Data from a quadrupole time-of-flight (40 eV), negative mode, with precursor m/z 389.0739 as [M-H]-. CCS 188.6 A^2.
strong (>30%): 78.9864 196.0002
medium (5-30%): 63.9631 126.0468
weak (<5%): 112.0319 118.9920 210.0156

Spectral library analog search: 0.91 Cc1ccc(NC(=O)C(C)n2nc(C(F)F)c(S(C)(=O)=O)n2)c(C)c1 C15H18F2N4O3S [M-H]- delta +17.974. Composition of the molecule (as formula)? C14H16F2N4O5S. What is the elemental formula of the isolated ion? C14H15F2N4O5S-. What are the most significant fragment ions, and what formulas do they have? 112.0319 C4H3FN3-, 78.9864 CH3O2S-, 63.9631 O2S-. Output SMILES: COc1ccc(NC(=O)Cn2nc(C(F)F)c(S(C)(=O)=O)n2)cc1OC.
